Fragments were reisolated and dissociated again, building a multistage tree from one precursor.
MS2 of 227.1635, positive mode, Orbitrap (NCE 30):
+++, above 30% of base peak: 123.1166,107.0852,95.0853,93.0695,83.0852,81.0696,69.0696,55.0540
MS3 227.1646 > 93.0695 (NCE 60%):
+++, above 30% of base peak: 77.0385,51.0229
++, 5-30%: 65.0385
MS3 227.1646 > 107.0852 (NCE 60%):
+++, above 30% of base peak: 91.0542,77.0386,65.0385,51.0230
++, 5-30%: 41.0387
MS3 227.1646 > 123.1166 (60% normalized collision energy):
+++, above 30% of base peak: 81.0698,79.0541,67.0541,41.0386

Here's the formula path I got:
C13H23O3+ -(C6H14O3)-> C7H9+
C13H23O3+ -(C5H12O3)-> C8H11+
C13H23O3+ -(C4H8O3)-> C9H15+
Note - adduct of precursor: [M+H]+. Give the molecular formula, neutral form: C13H22O3. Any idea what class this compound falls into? Fatty Acyls / Fatty alcohols. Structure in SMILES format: CC(O)C(C)CCCCCC1C=CC(=O)O1. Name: (2S)-2-[(6S)-7-hydroxy-6-methyloctyl]-2H-furan-5-one.
